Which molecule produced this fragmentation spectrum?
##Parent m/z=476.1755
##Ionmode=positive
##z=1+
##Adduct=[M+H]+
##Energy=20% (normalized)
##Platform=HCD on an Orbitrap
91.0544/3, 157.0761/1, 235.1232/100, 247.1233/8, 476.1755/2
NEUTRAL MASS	475.1678
PRECURSOR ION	C25H26N5O3S+
FRAGMENTS	247.1233 C17H15N2+; 235.1232 C16H15N2+; 91.0544 C7H7+
DIAGNOSTIC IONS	91.0544 = benzyl/tropylium
FORMULA	C25H25N5O3S
RDBE	16
GROUPS	sulfonamide; urea; benzene ring; pyrazole
SMILES	NS(=O)(=O)c1cccc(CNC(=O)NCc2cn(Cc3ccccc3)nc2-c2ccccc2)c1
